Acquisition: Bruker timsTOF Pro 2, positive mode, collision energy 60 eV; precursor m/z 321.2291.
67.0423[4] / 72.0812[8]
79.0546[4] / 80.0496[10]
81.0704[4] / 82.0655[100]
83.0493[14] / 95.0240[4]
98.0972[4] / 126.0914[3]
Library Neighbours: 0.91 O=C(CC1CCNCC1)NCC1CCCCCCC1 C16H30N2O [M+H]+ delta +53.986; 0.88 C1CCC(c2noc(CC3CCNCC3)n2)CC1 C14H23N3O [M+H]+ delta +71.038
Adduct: [M+H]+
Formula: C17H28N4O2
Smiles: CC(C)(CN)C(=O)N1CCC(Cc2nc(C3CCC3)no2)CC1
